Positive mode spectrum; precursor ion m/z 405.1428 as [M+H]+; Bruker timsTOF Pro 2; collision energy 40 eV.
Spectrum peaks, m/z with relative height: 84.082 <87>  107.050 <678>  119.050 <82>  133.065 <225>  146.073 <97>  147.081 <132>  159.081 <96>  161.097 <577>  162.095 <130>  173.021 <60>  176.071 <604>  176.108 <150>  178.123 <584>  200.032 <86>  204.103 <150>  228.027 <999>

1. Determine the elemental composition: C21H19F3N2O3
2. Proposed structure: O=C(c1cc2ccc(OC(F)(F)F)cc2[nH]1)N1CCC(c2ccc(O)cc2)CC1
